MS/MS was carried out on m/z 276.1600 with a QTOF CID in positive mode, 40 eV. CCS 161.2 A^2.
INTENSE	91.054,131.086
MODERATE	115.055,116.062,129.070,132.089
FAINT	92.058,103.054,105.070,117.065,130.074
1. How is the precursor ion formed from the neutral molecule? [M+H]+
2. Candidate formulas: C9H21N7OS (-0.4 ppm), C16H21NO3 (+2.1 ppm), C11H22ClN5O (+5.2 ppm), C11H21F4NO2 (+6.8 ppm); 9 CHNOPSFCl formulas within 10 ppm
3. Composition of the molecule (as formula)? C16H21NO3
4. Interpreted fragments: 131.086 C10H11+, 129.070 C10H9+, 116.062 C9H8+, 115.055 C9H7+, 91.054 C7H7+
5. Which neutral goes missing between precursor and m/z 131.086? C6H11NO3
6. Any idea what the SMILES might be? COC(=O)CC(C)NC(=O)C1(c2ccccc2C)CC1
7. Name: methyl 3-{[1-(2-methylphenyl)cyclopropyl]formamido}butanoate
